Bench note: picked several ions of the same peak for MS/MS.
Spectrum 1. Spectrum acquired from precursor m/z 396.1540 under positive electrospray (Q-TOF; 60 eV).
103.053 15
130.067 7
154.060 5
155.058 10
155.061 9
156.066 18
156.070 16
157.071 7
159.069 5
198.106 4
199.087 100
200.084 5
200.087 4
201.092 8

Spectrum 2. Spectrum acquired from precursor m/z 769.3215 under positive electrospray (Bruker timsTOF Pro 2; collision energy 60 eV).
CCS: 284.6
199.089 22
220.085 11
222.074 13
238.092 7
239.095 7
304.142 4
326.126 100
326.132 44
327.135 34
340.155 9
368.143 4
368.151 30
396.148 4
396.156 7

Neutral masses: 373.1648 from 396.1540 as [M+Na]+; 373.1661 from 769.3215 as [2M+Na]+.
Formula	C20H19N7O
Fragments	from the [M+Na]+ precursor, 199.087 C12H11N2O+; 156.070 C10H8N2+; 155.061 C10H7N2+
Smiles	c1(C(=O)NC(c2ccccc2)c2nnn[nH]2)cc(C)n(-c2ccc(C)cc2)n1
